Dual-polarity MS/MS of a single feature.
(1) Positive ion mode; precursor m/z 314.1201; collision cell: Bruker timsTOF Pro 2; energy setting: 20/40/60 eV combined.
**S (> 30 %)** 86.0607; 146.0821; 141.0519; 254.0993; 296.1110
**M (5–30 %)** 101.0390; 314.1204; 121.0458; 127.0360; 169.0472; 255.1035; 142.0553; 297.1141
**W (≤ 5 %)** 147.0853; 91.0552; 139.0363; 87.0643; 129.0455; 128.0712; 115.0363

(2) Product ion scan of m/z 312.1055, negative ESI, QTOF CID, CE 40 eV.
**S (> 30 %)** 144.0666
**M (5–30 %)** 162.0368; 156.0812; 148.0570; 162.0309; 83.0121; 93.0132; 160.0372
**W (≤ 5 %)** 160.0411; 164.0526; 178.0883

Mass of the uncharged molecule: 313.1128 from 314.1201 as [M+H]+; 313.1128 from 312.1055 as [M-H]-.
Which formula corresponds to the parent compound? C15H17F2NO4
Annotate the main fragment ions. from the [M+H]+ precursor, 296.1110 C15H16F2NO3+; 254.0993 C13H14F2NO2+; 146.0821 C6H12NO3+; 141.0519 C8H7F2+; 86.0607 C4H8NO+
Library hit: 2-{4-[3-(2,3-difluorophenyl)propanoyl]morpholin-3-yl}acetic acid
Structure, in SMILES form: O=C(O)CC1COCCN1C(=O)CCc1cccc(F)c1F
